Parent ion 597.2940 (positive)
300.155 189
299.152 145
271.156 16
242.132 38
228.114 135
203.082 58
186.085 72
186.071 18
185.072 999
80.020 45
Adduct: [2M+H]+
Formula: C16H18N4O2
Fragments: 299.152 C16H19N4O2+; 228.114 C13H14N3O+; 185.072 C11H9N2O+
Smiles: O=C(c1cc(Cc2ccccc2)n[nH]1)N1CCN(C)C(=O)C1
Instrument: Bruker timsTOF Pro 2
Collision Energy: 60 eV
Ccs: 279.5
